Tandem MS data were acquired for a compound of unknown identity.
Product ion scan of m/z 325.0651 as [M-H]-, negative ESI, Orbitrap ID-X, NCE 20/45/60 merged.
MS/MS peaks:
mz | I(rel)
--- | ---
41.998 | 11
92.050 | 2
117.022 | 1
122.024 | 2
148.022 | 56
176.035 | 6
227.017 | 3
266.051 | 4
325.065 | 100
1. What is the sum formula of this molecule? C17H14N2O3S
2. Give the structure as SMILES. COC(=O)c1ccc(NC(=O)c2ccc3nc(C)sc3c2)cc1
